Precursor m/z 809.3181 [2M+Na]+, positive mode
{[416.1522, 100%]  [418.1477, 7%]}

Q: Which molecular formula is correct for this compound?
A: C21H23N5OS
Q: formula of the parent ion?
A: C42H46N10NaO2S2+
Q: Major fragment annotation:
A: 416.1522 C21H23N5NaOS+
Q: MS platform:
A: Bruker timsTOF Pro 2
Q: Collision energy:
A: stepped 20/40/60 eV
Q: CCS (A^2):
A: 276.4
